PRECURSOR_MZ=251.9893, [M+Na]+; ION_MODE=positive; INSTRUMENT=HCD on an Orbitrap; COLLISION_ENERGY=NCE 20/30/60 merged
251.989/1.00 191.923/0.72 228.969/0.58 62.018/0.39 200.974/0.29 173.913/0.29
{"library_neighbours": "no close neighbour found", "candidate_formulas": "C6H4ClN5O3 (-0.8 ppm), C6H3F4NO4 (+1.1 ppm), C5H12NO3PS2 (+2.0 ppm), C9H5F2NO2S (-3.6 ppm); 7 CHNOPSFCl formulas within 5 ppm", "formula": "C5H12NO3PS2", "name": "dimethoate", "smiles": "CNC(=O)CSP(=S)(OC)OC"}
